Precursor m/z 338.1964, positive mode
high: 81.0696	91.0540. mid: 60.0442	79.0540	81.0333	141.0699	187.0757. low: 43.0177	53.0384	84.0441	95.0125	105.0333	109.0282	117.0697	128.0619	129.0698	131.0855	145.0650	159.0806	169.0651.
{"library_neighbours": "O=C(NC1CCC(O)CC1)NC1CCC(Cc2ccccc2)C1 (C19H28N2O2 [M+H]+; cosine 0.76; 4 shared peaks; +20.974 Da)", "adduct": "[M+H]+", "formula": "C18H27NO5", "fragments": "91.0540 C7H7+; 81.0696 C6H9+; 81.0333 C5H5O+; 79.0540 C6H7+; 60.0442 C2H6NO+", "smiles": "CC(C)(O)CC(CO)NC(=O)CC(O)CC(=O)Cc1ccccc1", "instrument": "Orbitrap ID-X", "collision_energy": "NCE 60"}
